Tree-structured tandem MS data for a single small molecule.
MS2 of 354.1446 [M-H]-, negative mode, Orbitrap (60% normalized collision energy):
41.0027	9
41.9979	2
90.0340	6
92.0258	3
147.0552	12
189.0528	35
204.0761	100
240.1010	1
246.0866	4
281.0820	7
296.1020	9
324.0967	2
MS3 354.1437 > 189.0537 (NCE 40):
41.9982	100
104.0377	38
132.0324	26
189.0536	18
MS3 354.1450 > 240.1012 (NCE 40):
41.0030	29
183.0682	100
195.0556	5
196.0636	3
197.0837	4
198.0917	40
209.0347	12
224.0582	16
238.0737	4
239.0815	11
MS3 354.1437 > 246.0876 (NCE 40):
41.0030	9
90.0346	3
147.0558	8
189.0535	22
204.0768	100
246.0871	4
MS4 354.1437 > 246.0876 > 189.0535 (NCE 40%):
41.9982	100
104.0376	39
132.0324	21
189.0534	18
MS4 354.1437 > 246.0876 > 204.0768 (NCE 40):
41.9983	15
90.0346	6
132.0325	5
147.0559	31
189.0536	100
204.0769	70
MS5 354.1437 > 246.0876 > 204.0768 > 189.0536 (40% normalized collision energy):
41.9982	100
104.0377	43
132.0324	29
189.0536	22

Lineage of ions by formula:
C19H20N3O4- -(C10H13O2)-> C9H7N3O2-
C19H20N3O4- -(C7H8O)-> C12H12N3O3- -(C3H5O)-> C9H7N3O2-
C19H20N3O4- -(C7H8O)-> C12H12N3O3- -(C2H2O)-> C10H10N3O2- -(CH3)-> C9H7N3O2-
Q: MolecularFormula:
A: C19H21N3O4
Q: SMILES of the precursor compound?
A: COc1ccc(C2=C(C(C)=O)C(C)Nc3c2c(=O)n(C)c(=O)n3C)cc1
